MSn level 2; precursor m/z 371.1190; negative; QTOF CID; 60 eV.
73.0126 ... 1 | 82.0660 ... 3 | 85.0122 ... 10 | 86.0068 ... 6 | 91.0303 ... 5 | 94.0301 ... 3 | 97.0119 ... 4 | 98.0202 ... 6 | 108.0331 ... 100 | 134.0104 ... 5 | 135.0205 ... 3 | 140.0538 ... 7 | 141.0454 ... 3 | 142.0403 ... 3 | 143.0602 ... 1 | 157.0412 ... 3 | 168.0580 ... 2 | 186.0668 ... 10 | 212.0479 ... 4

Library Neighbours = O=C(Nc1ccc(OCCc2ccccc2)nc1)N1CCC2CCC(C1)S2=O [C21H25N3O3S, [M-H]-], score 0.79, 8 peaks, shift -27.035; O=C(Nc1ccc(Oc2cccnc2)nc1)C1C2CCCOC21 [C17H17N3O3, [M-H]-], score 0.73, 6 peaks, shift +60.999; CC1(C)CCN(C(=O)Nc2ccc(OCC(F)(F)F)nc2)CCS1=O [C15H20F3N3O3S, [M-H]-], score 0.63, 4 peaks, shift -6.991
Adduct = [M-H]-
Formula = C18H20N4O3S
Fragments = 212.0479 C11H6N3O2-; 186.0668 C10H8N3O-; 140.0538 C7H10NS-; 134.0104 C6H2N2O2-; 108.0331 C5H4N2O-; 98.0202 C5H6S-; 91.0303 C5H3N2-; 85.0122 C4H5S-
Smiles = O=C(Nc1ccc(Oc2cccnc2)nc1)N1CCC2CCC(C1)S2=O
